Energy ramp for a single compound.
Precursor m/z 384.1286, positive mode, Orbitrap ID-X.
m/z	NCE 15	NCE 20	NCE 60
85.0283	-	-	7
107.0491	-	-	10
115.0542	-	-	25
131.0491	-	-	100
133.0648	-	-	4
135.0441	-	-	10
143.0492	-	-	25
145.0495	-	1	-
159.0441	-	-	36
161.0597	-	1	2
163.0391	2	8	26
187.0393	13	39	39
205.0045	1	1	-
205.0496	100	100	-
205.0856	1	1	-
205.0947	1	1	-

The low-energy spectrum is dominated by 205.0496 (C11H9O4+), the high-energy spectrum by 131.0491 (C9H7O+).
adduct	[M+NH4]+
fragments	205.0496 C11H9O4+; 187.0393 C11H7O3+; 163.0391 C9H7O3+; 159.0441 C10H7O2+; 143.0492 C10H7O+; 131.0491 C9H7O+; 115.0542 C9H7+
formula	C17H18O9
smiles	O=C(O)C=Cc1ccc2occc2c1OC1OC(CO)C(O)C(O)C1O
